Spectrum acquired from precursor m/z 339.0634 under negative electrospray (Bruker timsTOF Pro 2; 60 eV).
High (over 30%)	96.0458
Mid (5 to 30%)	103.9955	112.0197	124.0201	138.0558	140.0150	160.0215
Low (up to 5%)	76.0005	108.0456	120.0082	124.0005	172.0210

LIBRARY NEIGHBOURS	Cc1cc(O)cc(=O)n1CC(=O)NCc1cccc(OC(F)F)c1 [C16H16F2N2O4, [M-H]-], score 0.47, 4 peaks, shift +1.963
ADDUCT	[M-H]-
FORMULA	C12H15F3N2O4S
FRAGMENTS	160.0215 C6H4F2NO2-; 138.0558 C7H8NO2-; 124.0201 C6H3FNO-; 108.0456 C6H6NO-; 103.9955 C3F2NO-; 96.0458 C5H6NO-
SMILES	C(F)(F)(F)CN1CC(C(=O)NC2(C(=O)O)CCSC2)CC1=O
